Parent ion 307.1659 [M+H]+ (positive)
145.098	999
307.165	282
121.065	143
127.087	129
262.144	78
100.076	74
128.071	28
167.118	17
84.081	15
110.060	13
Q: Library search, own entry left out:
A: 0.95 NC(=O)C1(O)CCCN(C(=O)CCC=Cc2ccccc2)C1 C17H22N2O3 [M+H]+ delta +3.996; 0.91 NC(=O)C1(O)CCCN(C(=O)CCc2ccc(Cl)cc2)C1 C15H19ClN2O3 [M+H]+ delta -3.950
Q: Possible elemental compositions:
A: C16H22N2O4 (+2.2 ppm), C14H24F2N2OS (+2.9 ppm), C11H23ClN6O2 (+5.0 ppm); 24 CHNOPSFCl formulas within 10 ppm
Q: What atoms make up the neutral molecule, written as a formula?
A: C16H22N2O4
Q: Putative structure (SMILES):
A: COc1ccc(CCC(=O)N2CCCC(O)(C(N)=O)C2)cc1
Q: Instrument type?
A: Bruker timsTOF Pro 2
Q: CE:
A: 20 eV
Q: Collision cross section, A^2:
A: 165.1
